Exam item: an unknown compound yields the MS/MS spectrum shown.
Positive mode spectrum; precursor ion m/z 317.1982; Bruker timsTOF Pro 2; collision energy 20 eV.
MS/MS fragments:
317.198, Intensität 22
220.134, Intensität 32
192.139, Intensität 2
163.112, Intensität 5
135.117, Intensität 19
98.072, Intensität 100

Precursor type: [M+H]+
Neutral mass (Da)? 316.1899
Neutral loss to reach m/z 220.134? C4H7N3
Which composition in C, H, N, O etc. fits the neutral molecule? C17H24N4O2
RDBE: 8
Connectivity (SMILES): Cn1ccc(NC(=O)CNC(=O)C23CC4CC(CC(C4)C2)C3)n1
Any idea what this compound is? 2-[(adamantan-1-yl)formamido]-N-(1-methyl-1H-pyrazol-3-yl)acetamide
